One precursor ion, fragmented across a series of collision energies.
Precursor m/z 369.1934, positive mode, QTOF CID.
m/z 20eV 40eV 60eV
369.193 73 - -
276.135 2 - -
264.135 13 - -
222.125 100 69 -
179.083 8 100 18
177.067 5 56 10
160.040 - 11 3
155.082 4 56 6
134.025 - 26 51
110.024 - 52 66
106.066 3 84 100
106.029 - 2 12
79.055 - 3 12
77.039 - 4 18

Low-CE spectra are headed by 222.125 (C11H16N3O2+); high-CE spectra are headed by 106.066 (C7H8N+).
Q: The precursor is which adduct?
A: [M+H]+
Q: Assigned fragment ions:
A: 264.135 C13H18N3O3+; 222.125 C11H16N3O2+; 179.083 C9H11N2O2+; 177.067 C9H9N2O2+; 160.040 C9H6NO2+; 155.082 C7H11N2O2+; 134.025 C7H4NO2+; 110.024 C5H4NO2+
Q: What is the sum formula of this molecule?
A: C20H24N4O3
Q: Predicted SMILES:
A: CN(C)C(=O)c1ncoc1C1C2CC1N(C(=O)CCNc1ccccc1)C2
